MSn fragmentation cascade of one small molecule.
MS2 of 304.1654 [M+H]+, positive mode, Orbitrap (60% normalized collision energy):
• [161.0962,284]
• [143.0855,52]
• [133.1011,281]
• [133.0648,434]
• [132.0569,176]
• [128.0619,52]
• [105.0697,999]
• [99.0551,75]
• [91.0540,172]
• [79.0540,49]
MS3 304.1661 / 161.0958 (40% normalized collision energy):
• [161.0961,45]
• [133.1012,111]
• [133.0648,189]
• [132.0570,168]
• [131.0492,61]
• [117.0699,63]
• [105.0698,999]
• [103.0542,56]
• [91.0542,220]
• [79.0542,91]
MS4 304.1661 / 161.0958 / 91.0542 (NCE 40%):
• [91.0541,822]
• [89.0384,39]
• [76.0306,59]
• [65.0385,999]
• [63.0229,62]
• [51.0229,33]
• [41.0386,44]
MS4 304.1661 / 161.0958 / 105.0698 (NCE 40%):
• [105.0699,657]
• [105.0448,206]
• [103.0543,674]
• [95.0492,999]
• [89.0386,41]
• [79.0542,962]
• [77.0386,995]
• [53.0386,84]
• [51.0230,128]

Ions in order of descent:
C16H22N3O3+, minus C5H9N3O2 gives C11H13O+, minus C4H6O gives C7H7+
C16H22N3O3+, minus C5H9N3O2 gives C11H13O+, minus C3H4O gives C8H9+
{"formula": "C16H21N3O3", "smiles": "CCc1cccc2c1OCCC2NC(=O)N1CCNC(=O)C1"}
